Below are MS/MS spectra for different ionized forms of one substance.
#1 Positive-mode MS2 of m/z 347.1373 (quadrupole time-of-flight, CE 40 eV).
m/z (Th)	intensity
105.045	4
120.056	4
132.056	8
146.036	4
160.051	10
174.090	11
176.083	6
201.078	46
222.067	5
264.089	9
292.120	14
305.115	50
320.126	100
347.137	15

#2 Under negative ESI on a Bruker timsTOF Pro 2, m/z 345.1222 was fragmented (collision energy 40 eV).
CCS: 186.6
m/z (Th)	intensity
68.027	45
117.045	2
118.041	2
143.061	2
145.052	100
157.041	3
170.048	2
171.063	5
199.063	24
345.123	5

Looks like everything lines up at 346.1300 from 347.1373 as [M+H]+; 346.1295 from 345.1222 as [M-H]- neutral.
Formula: C17H14N8O
Fragments: from the [M-H]- precursor, 199.063 C10H7N4O-; 145.052 C7H5N4-; 68.027 C2H2N3-
Smiles: c1ccc(-c2nncn2C)cc1NC(=O)c1ccnc(-n2cncn2)c1
Name: N-[3-(4-methyl-4H-1,2,4-triazol-3-yl)phenyl]-2-(1H-1,2,4-triazol-1-yl)pyridine-4-carboxamide
